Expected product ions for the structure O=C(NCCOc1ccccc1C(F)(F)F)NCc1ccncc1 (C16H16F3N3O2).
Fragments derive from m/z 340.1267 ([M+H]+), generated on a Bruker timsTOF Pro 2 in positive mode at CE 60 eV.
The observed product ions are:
[
79.0420	7% C5H5N+
80.0499	40% C5H6N+
91.0547	4% C7H7+
92.0499	19% C6H6N+
93.0576	100% C6H7N+
94.0535	3%
107.0610	56%
117.0450	4% C7H5N2+
118.0657	3%
119.0488	2% C8H7O+
120.0445	5% C7H6NO+
121.0399	3%
135.0561	98%
146.0608	10%
166.0670	10%
]
CCS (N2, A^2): 175.6
